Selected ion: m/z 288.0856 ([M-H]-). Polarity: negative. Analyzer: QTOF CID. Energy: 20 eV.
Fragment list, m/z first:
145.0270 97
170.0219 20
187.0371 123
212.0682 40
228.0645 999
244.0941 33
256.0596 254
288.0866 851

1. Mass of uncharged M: 289.0926
2. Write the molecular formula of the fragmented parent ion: C13H13F3NO3-
3. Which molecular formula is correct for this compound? C13H14F3NO3
4. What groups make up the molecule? ester, amide, methoxy, benzene ring, trifluoromethyl
5. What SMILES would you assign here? COC(=O)C(C)(C)NC(=O)c1ccc(C(F)(F)F)cc1
